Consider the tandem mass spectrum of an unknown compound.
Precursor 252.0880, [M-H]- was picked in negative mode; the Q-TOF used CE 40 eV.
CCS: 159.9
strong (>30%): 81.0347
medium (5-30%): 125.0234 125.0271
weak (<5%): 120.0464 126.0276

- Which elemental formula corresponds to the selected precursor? C12H14NO5-
- Fragment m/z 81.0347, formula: C5H5O-
- Predicted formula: C12H15NO5
- Sum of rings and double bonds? 6
- Which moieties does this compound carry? carboxylic acid; amide; morpholine; furan
- Structure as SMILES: Cc1occc1C(=O)N1CCOC(CC(=O)O)C1
